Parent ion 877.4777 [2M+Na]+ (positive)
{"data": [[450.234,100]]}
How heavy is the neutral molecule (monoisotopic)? 427.2447. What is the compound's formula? C22H32F3N3O2. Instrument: Bruker timsTOF Pro 2. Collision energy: 20/40/60 eV combined. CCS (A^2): 286.8.
